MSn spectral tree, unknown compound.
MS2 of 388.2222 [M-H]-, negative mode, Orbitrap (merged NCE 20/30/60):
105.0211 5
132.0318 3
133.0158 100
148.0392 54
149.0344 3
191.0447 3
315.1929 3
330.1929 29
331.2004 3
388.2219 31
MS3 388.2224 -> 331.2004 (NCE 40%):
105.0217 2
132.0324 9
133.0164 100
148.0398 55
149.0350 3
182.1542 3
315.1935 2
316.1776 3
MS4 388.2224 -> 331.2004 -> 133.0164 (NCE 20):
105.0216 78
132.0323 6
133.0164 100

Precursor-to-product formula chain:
C21H30N3O4- -(C2H3NO)-> C19H27N2O3-
formula	C21H31N3O4
smiles	COc1cc(C=NNC(=O)C2CCC(C(C)(C)C)CC2)ccc1OCC(N)=O
